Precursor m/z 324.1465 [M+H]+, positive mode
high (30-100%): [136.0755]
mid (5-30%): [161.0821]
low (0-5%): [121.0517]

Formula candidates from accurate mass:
C15H22N3O3P (-2.0 ppm), C17H17N5O2 (+3.1 ppm), C11H19F2N5O4 (-4.0 ppm), C9H22ClN9S (-4.7 ppm); 18 CHNOPSFCl formulas within 5 ppm
Empirical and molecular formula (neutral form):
C17H17N5O2
Precursor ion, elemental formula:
C17H18N5O2+
Exercise: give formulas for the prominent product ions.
161.0821 C8H9N4+, 136.0755 C8H10NO+
Best-matching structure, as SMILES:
c1cc(OC)cc(C)c1NC(=O)c1ccc2nnc(C3CC3)n2n1
Annotated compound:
3-cyclopropyl-N-(4-methoxy-2-methylphenyl)-[1,2,4]triazolo[4,3-b]pyridazine-6-carboxamide
Instrument:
Orbitrap ID-X
Energy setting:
NCE 45
